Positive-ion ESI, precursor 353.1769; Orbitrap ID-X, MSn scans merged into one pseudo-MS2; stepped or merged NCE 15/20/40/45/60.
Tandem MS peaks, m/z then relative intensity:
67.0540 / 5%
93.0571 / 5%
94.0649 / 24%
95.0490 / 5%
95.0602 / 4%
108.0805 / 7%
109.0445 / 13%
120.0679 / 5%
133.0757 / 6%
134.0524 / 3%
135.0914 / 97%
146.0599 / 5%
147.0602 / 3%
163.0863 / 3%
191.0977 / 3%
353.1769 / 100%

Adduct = [M+H]+
Formula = C20H21FN4O
Smiles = Cn1ncc2c1CC(c1nc(C3(c4cc(F)ccc4C)CC3)no1)CC2
Name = 6-{3-[1-(5-fluoro-2-methylphenyl)cyclopropyl]-1,2,4-oxadiazol-5-yl}-1-methyl-4,5,6,7-tetrahydro-1H-indazole
